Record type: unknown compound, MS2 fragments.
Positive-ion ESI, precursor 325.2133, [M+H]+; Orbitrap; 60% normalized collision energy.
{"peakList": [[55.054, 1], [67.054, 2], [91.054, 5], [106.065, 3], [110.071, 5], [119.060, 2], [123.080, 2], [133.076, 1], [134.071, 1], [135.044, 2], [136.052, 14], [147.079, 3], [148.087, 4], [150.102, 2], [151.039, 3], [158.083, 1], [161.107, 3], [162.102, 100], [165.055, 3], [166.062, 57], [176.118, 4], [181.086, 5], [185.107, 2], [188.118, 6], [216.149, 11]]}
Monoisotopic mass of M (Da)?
324.2062
Peak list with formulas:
216.149 C13H18N3+, 188.118 C11H14N3+, 176.118 C10H14N3+, 162.102 C9H12N3+, 148.087 C8H10N3+, 110.071 C5H8N3+
Determine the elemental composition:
C18H24N6
Can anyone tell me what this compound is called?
6-methyl-N-[1-(5,6,7,8-tetrahydroquinazolin-4-yl)piperidin-4-yl]pyrimidin-4-amine
Structure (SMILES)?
N(c1cc(C)ncn1)C1CCN(c2ncnc3c2CCCC3)CC1
